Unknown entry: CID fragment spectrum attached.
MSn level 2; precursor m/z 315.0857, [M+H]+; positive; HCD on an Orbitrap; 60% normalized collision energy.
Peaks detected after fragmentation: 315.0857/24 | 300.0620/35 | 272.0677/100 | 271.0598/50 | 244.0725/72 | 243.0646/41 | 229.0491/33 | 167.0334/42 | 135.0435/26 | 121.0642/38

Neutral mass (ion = [M+H]+): 315.0857 - 1.0073 = 314.0784 Da.
Within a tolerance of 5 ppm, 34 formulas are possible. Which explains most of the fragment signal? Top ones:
C12H15ClN4O4 +0.8 ppm, 100%
C15H16F2O3S -1.3 ppm, 100%
C11H15N4O5P +1.3 ppm, 100%
C17H14O6 -2.0 ppm, 100%
C10H14N6O4S -4.1 ppm, 100%
Rather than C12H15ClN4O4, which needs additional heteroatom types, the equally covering C17H14O6 is selected (-2.0 ppm, RDBE 11).
Taking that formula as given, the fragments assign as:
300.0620 C16H12O6+, loss of a methyl radical (CH3)
272.0677 C15H12O5+, loss of C2H3O
271.0598 C15H11O5+, loss of C2H4O
243.0646 C14H11O4+, loss of C3H4O2
167.0334 C8H7O4+, loss of C9H8O2
What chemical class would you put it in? Phenylpropanoids and polyketides / Flavonoids
Compound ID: Kaempferol-7,4'-dimethyl ether; molecular formula C17H14O6; SMILES COc1ccc(-c2oc3cc(OC)cc(O)c3c(=O)c2O)cc1
